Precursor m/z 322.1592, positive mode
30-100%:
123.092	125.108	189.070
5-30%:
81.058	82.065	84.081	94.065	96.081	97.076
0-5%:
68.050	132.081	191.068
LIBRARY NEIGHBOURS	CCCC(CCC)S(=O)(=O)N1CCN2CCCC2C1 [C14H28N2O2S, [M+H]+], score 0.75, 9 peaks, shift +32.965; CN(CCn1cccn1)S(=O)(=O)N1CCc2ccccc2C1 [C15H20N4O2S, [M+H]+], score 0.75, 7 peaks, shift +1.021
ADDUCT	[M+H]+
NEUTRAL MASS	321.1511
CANDIDATE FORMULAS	C16H23N3O2S (+2.6 ppm), C12H23N3O7 (-5.2 ppm), C11H23F4N3OS (+6.6 ppm), C10H23ClF3N5O (-7.5 ppm); 33 CHNOPSFCl formulas within 10 ppm
FORMULA	C16H23N3O2S
PRECURSOR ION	C16H24N3O2S+
FRAGMENTS	125.108 C7H13N2+; 123.092 C7H11N2+; 97.076 C5H9N2+; 96.081 C6H10N+; 84.081 C5H10N+
SMILES	O=S(=O)(N1CCc2ccccc2C1)N1CCN2CCCC2C1
NAME	2-{octahydropyrrolo[1,2-a]pyrazine-2-sulfonyl}-1,2,3,4-tetrahydroisoquinoline
INSTRUMENT	Bruker timsTOF Pro 2
COLLISION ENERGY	40 eV
CCS	173.8
